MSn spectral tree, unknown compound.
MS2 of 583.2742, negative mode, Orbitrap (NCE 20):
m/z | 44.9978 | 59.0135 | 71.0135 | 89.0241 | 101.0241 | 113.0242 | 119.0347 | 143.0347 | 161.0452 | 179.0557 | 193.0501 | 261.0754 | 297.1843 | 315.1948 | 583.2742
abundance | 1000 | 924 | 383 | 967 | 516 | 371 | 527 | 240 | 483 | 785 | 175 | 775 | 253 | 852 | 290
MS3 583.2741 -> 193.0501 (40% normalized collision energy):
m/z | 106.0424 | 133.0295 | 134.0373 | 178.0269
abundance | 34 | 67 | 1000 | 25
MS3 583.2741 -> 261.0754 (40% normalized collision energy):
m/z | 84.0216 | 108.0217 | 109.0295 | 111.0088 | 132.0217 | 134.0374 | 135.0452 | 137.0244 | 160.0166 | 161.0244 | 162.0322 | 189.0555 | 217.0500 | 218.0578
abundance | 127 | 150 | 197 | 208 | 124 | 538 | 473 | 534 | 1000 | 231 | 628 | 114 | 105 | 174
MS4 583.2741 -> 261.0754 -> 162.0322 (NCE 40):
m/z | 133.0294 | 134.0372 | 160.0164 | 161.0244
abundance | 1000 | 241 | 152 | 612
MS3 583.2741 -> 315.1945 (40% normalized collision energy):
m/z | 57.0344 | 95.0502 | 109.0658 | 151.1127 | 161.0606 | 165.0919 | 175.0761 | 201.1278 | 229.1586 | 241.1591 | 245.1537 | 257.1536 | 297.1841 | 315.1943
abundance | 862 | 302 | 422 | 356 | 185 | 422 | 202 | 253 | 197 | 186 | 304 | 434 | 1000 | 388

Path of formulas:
C29H43O12- -(C9H16O9)-> C20H27O3-
Q: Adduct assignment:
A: [M+HCOO]-
Q: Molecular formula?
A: C28H42O10
Q: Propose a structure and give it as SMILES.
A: O(CC1=CC2C(O)C(C)CC2(OC(C)=O)C(=O)C(C)=CC2C(CC1)C2(C)C)C1OC(CO)C(O)C(O)C1O
